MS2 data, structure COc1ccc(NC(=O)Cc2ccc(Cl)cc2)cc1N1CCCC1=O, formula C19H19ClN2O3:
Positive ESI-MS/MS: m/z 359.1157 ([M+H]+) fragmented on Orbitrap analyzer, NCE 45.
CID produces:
359.1145:3[C19H20ClN2O3+] 344.0927:2[C18H17ClN2O3+] 341.1049:8[C19H18ClN2O2+] 207.1131:32[C11H15N2O2+] 206.1051:4[C11H14N2O2+] 206.0482:3 192.0894:20[C10H12N2O2+] 191.0815:11[C10H11N2O2+] 189.1023:95[C11H13N2O+] 176.0945:5[C10H12N2O+] 174.0789:23[C10H10N2O+] 162.0913:3[C10H12NO+] 158.0838:21[C10H10N2+] 157.0760:5[C10H9N2+] 125.0152:100[C7H6Cl+] 69.0333:5[C4H5O+]
